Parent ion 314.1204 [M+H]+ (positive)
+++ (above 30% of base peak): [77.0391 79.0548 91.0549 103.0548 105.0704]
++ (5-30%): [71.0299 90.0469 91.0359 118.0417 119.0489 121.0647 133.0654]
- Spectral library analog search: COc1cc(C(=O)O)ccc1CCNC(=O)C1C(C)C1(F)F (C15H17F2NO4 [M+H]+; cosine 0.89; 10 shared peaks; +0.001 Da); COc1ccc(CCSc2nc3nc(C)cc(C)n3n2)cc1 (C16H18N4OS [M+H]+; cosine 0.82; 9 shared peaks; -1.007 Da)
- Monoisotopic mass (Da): 313.1126
- Candidate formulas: C10H15N7O5 (-1.1 ppm), C15H17F2NO4 (+1.8 ppm), C14H19NO7 (-9.7 ppm); 43 CHNOPSFCl formulas within 10 ppm
- Write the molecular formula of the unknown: C15H17F2NO4
- Assign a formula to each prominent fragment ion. 105.0704 C8H9+; 103.0548 C5H8FO+; 91.0359 C4H5F2+; 77.0391 C6H5+; 71.0299 C4H4F+
- functional_groups: carboxylic acid, amide, methoxy, benzene ring
- Which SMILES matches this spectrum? COc1cc(C(=O)O)ccc1CCNC(=O)C1(C)CC1(F)F
- Name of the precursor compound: 4-{2-[(2,2-difluoro-1-methylcyclopropyl)formamido]ethyl}-3-methoxybenzoic acid
- Instrument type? Bruker timsTOF Pro 2
- Energy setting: 60 eV
- Collision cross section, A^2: 171.0
